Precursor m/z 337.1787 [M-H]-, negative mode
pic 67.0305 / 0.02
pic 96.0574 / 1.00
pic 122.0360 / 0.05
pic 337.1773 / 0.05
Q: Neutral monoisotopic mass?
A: 338.1855
Q: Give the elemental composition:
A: C18H22N6O
Q: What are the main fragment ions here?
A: 122.0360 C5H4N3O-; 96.0574 C4H6N3-
Q: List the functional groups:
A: urea; benzene ring; imidazole; pyrazole
Q: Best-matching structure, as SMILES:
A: O=C(NCc1cc[nH]n1)NCc1nccn1CCCc1ccccc1
Q: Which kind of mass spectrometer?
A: Bruker timsTOF Pro 2
Q: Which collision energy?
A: 20 eV
Q: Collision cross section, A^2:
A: 181.6
